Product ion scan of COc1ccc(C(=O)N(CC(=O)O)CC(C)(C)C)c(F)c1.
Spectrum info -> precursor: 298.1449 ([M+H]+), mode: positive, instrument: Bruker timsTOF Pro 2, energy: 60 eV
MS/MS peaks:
Abundant (over 30%):
110.0171 [C6H3FO+] / 153.0355 [C8H6FO2+] / 95.0301 [C6H4F+]
Less abundant (5 to 30%):
77.0399 / 82.0224 [C5H3F+] / 138.0117 [C7H3FO2+] / 97.0455 [C6H6F+] / 125.0405 [C7H6FO+] / 75.0240 / 81.0145 [C5H2F+]
Low abundance (up to 5%):
74.0164
Collision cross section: 240.0
